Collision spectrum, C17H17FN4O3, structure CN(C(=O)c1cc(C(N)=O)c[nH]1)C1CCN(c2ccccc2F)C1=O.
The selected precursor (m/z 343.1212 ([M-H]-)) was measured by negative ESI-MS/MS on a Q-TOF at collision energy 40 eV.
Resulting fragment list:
data:
- [205.0492, 100]
- [110.0403, 66]
- [108.0323, 49]
- [166.0618, 39]
- [109.0412, 28]
- [204.0423, 27]
- [176.0477, 27]
- [217.0517, 21]
- [123.0567, 13]
- [300.1151, 10]
- [232.0729, 10]
- [122.0470, 8]
- [118.0290, 8]
- [217.0471, 7]
- [134.0369, 6]
- [192.0751, 5]
- [133.0415, 5]
- [167.0598, 5]
- [151.0491, 5]
- [66.0335, 5]
